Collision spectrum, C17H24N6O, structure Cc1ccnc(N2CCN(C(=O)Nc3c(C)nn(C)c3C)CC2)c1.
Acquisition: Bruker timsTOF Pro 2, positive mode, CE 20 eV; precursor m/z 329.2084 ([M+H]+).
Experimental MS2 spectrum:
135.092:7[C8H11N2+] 152.083:27[C7H10N3O+] 178.135:100[C10H16N3+] 204.113:12[C11H14N3O+] 244.120:19 329.208:10[C17H25N6O+]
CCS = 174.3
